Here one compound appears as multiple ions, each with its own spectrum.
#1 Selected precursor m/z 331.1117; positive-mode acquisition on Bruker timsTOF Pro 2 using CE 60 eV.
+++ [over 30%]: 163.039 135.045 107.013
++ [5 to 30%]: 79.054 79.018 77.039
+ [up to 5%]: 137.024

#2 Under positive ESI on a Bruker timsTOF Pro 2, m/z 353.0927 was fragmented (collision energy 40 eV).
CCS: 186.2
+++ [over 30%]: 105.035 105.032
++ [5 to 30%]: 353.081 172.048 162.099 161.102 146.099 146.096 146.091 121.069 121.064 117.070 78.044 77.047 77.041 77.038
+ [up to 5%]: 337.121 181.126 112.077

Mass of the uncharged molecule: 330.1044 from 331.1117 as [M+H]+; 330.1035 from 353.0927 as [M+Na]+.
{"formula": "C17H18N2O3S", "fragments": "from the [M+H]+ precursor, 163.039 C9H7O3+; 135.045 C8H7O2+; 107.013 C6H3O2+; 79.054 C6H7+; 77.039 C6H5+", "smiles": "O=C(c1ccc2c(c1)OCCO2)N1CCCCC1c1nccs1"}
